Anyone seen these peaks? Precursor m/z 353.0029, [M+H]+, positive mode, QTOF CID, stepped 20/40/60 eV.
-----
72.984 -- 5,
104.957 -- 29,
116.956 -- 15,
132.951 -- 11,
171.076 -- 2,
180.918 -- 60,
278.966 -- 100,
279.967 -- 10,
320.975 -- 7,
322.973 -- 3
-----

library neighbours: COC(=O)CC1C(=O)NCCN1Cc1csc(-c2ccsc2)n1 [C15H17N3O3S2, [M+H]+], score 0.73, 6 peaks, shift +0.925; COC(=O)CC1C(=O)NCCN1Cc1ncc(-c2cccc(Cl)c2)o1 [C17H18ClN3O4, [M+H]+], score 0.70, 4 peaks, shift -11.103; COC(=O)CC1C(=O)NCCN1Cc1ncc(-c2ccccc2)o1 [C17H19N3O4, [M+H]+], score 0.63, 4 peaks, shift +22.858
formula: C11H13ClN2O5S2
neutral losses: CH4O (methanol) to 320.975
groups: ester, lactam, methoxy, sulfonamide, piperazine, thiophene, aryl chloride
smiles: COC(=O)CC1C(=O)NCCN1S(=O)(=O)c1ccc(Cl)s1
